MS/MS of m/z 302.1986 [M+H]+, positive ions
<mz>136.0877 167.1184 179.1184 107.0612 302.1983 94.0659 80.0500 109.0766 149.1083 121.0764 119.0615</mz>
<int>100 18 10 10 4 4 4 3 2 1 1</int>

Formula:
C16H23N5O
Peak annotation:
179.1184 C10H15N2O+, 167.1184 C9H15N2O+, 136.0877 C7H10N3+
Output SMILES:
CCn1cc(C2OCCC2CNc2ncc(C)c(C)n2)cn1
MS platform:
Bruker timsTOF Pro 2
CE:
stepped 20/40/60 eV
CCS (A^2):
172.2
